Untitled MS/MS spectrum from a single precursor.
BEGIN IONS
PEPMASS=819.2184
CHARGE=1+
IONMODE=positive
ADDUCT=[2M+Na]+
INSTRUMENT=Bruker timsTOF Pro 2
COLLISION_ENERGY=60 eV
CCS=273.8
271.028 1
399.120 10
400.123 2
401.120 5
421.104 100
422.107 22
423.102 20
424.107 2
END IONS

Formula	C20H19ClN4O3
Name	4-[1-(4-chlorophenyl)-5-(furan-2-yl)-1H-pyrazole-3-carbonyl]-1-methyl-1,4-diazepan-2-one
Smiles	CN1CCCN(C(=O)c2cc(-c3ccco3)n(-c3ccc(Cl)cc3)n2)CC1=O
